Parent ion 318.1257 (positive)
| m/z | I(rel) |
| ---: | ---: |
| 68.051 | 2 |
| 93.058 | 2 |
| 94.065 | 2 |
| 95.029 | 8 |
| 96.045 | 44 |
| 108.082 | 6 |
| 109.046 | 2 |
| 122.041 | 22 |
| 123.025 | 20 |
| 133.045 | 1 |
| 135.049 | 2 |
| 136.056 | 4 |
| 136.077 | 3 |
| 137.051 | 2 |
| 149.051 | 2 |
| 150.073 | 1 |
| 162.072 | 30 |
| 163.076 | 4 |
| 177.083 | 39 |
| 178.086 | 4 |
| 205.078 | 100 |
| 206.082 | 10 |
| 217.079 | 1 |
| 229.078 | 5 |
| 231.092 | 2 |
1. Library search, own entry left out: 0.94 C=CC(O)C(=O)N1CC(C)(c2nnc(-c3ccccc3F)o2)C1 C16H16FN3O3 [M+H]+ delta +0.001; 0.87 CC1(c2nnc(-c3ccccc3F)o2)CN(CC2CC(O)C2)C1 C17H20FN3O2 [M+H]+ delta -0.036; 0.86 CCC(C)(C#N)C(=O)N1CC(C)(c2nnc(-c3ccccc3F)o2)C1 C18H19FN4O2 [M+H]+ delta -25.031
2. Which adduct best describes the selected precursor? [M+H]+
3. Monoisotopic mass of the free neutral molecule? 317.1176
4. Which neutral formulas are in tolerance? C16H16FN3O3 (+2.7 ppm), C14H18F3N3S (+3.4 ppm), C8H20FN5O5S (+4.7 ppm), C10H25Cl2N5S (-7.4 ppm), C10H21ClFN3O5 (+9.6 ppm); 51 CHNOPSFCl formulas within 10 ppm
5. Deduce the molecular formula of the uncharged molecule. C16H16FN3O3
6. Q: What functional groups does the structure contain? amide, alcohol, benzene ring, aryl fluoride
7. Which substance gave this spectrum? 1-{3-[5-(3-fluorophenyl)-1,3,4-oxadiazol-2-yl]-3-methylazetidin-1-yl}-2-hydroxybut-3-en-1-one
8. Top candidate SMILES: C=CC(O)C(=O)N1CC(C)(c2nnc(-c3cccc(F)c3)o2)C1
9. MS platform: Bruker timsTOF Pro 2
10. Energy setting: 40 eV
11. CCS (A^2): 178.9
